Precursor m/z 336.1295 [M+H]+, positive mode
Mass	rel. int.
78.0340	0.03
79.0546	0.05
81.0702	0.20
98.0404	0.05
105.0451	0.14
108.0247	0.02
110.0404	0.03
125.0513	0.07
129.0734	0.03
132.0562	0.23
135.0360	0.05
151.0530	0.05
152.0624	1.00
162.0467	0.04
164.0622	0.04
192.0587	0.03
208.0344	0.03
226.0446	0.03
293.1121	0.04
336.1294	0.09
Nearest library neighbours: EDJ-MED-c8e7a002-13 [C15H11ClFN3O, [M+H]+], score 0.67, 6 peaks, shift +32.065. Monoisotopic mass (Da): 335.1216. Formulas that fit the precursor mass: C15H24ClFNO2P (+1.5 ppm), C15H18FN5OS (+1.8 ppm), C14H23ClFN3OS (-3.6 ppm), C16H19FN3O2P (+7.0 ppm); 57 CHNOPSFCl formulas within 10 ppm. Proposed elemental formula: C15H18FN5OS. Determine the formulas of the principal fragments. 110.0404 C6H5FN+, 81.0702 C6H9+. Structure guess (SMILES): O=C(CSCC1CCCC1)Nc1cc(-n2cnnn2)ccc1F. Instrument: Bruker timsTOF Pro 2. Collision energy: stepped 20/40/60 eV. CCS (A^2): 192.3.
